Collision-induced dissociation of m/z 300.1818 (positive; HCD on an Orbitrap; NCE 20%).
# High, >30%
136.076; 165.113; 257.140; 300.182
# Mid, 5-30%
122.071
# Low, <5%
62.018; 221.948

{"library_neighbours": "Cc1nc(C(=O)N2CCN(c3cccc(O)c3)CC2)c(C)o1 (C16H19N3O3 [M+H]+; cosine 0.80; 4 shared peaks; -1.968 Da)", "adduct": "[M+H]+", "formula": "C16H21N5O", "precursor_ion": "C16H22N5O+", "fragments": "257.140 C14H17N4O+, 165.113 C8H13N4+, 136.076 C8H10NO+, 122.071 C6H8N3+", "groups": "tertiary amine; pyridine; pyrimidine", "smiles": "Cc1cc(C)c(CNc2ncnc3c2CN(C)CC3)c(=O)[nH]1", "name": "4,6-dimethyl-3-[({6-methyl-5H,6H,7H,8H-pyrido[4,3-d]pyrimidin-4-yl}amino)methyl]-1,2-dihydropyridin-2-one"}
